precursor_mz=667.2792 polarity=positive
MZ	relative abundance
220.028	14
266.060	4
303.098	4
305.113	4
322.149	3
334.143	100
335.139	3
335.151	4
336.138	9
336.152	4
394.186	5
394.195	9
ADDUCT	[2M+H]+
FORMULA	C16H20ClN5O
FRAGMENTS	334.143 C16H21ClN5O+; 220.028 C10H7ClN3O+
SMILES	CNCC1CCN(C(=O)c2nn(-c3cccc(Cl)c3)nc2C)C1
INSTRUMENT	Bruker timsTOF Pro 2
COLLISION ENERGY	stepped 20/40/60 eV
CCS	246.7
